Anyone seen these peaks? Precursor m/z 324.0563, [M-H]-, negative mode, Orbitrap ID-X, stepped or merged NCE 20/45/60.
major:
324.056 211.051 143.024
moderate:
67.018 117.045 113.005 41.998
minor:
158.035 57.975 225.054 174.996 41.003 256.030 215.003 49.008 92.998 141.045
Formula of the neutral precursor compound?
C15H11N5O2S
Suggested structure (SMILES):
Cc1nnc2sc(-c3ccc(NC(=O)c4ccco4)cc3)nn12
What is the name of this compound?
N-[4-(3-methyl[1,2,4]triazolo[3,4-b][1,3,4]thiadiazol-6-yl)phenyl]-2-furamide
